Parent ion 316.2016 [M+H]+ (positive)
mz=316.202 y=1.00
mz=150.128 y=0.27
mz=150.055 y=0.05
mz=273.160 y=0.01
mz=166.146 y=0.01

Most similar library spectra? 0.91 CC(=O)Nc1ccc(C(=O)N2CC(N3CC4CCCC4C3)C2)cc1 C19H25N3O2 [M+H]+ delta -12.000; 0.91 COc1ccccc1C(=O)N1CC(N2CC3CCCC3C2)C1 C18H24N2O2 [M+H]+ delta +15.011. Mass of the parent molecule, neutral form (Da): 315.1947. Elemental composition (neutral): C18H25N3O2. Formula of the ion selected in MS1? C18H26N3O2+. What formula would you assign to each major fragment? 150.128 C10H16N+, 150.055 C8H8NO2+. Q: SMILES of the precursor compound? CCOc1ccc(C(=O)N2CC(N3CC4CCCC4C3)C2)cn1. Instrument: Orbitrap ID-X. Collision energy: 15% (normalized).
